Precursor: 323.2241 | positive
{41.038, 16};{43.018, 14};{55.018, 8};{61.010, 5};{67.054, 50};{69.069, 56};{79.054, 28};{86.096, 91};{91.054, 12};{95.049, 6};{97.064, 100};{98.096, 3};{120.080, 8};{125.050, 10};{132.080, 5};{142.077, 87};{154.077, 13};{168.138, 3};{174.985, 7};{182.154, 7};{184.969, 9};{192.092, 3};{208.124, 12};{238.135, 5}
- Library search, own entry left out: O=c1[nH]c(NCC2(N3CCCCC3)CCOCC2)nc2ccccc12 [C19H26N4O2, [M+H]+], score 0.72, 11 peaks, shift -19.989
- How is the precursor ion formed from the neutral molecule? [M+H]+
- Candidate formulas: C17H27FN4O (-0.2 ppm), C16H31FO5 (+3.9 ppm), C10H24F2N10 (+4.6 ppm); 8 CHNOPSFCl formulas within 5 ppm
- Molecular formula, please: C17H27FN4O
- Fragment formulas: 142.077 C6H9FN3+; 97.064 C6H9O+; 86.096 C5H12N+; 69.069 C5H9+; 67.054 C5H7+
- Mass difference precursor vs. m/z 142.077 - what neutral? C11H19NO
- Structure, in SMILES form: Cc1nc(C)c(F)c(NCC2(N3CCCCC3)CCOCC2)n1
- Which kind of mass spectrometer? Orbitrap ID-X
- Energy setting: NCE 60
